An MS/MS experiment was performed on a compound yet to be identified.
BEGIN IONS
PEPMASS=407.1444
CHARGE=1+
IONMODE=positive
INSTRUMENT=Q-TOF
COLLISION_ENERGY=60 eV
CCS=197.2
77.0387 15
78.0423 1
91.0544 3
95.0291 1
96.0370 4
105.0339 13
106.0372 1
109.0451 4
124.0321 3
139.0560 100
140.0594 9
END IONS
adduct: [M+H]+
neutral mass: 406.1363
precursor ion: C20H24FN2O4S+
formula: C20H23FN2O4S
smiles: COc1ccc(CN(C)C(=O)c2cccc(S(=O)(=O)N3CCCC3)c2)cc1F
